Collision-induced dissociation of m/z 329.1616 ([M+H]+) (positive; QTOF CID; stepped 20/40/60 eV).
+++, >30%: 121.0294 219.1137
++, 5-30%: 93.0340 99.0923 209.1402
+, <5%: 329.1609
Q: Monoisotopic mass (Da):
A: 328.1535
Q: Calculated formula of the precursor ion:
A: C17H21N4O3+
Q: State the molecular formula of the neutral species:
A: C17H20N4O3
Q: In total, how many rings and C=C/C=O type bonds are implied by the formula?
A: 10
Q: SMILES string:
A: C1(c2noc(CN3CCN(C(=O)c4ccc(O)cc4)CC3)n2)CC1
Q: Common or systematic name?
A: 4-{4-[(3-cyclopropyl-1,2,4-oxadiazol-5-yl)methyl]piperazine-1-carbonyl}phenol
